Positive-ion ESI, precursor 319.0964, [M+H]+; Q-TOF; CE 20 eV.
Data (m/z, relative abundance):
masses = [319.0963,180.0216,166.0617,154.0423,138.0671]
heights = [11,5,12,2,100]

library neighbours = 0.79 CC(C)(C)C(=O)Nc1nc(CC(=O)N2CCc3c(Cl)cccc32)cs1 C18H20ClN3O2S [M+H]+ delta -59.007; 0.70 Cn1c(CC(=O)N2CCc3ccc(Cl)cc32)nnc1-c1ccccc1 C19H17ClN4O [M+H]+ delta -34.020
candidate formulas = C18H16F2OS (+0.4 ppm), C15H15ClN4O2 (+2.4 ppm), C11H23ClO6S (-4.0 ppm); 75 CHNOPSFCl formulas within 10 ppm
formula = C15H15ClN4O2
rdbe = 10
smiles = Cc1cc(NC(=O)C(=O)N2CCc3cc(Cl)ccc32)nn1C
